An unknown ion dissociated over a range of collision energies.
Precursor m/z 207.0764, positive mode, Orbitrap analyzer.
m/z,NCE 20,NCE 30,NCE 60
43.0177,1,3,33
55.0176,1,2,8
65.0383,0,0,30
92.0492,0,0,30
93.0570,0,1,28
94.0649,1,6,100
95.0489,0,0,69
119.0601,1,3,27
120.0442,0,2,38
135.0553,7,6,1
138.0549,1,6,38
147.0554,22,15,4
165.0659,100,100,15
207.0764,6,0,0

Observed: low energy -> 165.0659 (C8H9N2O2+) base peak; high energy -> 94.0649 (C6H8N+) base peak.
Precursor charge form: [M+H]+. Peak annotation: 165.0659 C8H9N2O2+, 147.0554 C8H7N2O+, 138.0549 C7H8NO2+, 120.0442 C7H6NO+, 119.0601 C7H7N2+, 95.0489 C6H7O+, 94.0649 C6H8N+, 93.0570 C6H7N+. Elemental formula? C10H10N2O3. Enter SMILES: O=C1CCNc2ccc(C(=O)O)cc2N1.
